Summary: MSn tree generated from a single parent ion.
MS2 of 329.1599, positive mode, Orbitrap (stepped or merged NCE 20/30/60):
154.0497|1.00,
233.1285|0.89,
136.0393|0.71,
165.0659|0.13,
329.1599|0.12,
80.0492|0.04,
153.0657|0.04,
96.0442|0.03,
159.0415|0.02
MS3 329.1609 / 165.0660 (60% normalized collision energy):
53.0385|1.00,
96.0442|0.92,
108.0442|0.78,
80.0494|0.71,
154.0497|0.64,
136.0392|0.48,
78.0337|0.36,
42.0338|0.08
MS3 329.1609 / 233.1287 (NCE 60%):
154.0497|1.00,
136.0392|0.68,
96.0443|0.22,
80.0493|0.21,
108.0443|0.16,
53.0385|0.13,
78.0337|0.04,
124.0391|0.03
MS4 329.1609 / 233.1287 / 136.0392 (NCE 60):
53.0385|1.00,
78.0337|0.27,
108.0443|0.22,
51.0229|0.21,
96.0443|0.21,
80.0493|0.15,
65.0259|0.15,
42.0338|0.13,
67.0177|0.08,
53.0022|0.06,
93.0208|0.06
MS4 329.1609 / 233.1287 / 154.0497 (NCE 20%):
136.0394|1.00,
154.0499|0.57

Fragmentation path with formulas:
C17H21N4O3+, minus C9H12N2O gives C8H9N2O2+
C17H21N4O3+, minus C4H4N2O gives C13H17N2O2+, minus C6H11N gives C7H6NO2+
Q: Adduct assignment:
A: [M+H]+
Q: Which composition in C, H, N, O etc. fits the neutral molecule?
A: C17H20N4O3
Q: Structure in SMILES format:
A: Cn1cccc(C(=O)N2CCC(COc3ncccn3)CC2)c1=O
